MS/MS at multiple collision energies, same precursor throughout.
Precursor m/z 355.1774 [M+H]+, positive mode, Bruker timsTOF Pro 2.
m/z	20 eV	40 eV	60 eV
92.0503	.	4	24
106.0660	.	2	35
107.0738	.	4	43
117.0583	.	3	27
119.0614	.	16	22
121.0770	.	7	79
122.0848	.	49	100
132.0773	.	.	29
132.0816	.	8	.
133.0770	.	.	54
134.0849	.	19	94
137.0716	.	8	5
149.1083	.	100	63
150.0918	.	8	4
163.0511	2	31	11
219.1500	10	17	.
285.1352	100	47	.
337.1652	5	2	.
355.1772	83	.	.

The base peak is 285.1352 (C15H17N4O2+) when the collision energy is low and 122.0848 (C7H10N2+) when it is high.
Q: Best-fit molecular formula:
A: C19H22N4O3
Q: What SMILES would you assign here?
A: Cc1ccc(NC(=O)C(C)C)cc1NCCn1c(=O)oc2cccnc21
